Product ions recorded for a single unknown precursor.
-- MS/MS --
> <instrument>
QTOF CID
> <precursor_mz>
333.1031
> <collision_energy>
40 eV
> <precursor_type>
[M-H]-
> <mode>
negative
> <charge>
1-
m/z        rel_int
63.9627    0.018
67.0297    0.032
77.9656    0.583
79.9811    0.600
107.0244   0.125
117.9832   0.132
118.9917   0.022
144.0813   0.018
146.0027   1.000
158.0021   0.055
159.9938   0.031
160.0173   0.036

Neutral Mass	334.1100
Precursor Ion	C15H17N4O3S-
Fragments	146.0027 C3H4N3O2S-, 79.9811 H2NO2S-, 77.9656 NO2S-
Formula	C15H18N4O3S
Rdbe	9
Groups	amide; sulfonamide; benzene ring; pyrazole
Name	1-[2-(3-methyl-1,2,3,4-tetrahydroisoquinolin-2-yl)-2-oxoethyl]-1H-pyrazole-4-sulfonamide
Smiles	CC1Cc2ccccc2CN1C(=O)Cn1cc(S(N)(=O)=O)cn1
